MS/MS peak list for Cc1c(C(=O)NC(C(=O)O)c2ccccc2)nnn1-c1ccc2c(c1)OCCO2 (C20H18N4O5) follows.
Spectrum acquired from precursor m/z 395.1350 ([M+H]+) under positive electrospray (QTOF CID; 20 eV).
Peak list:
188.071 10; 190.087 21; 216.067 43; 244.072 29; 261.099 57; 262.083 13; 349.131 100; 395.136 48
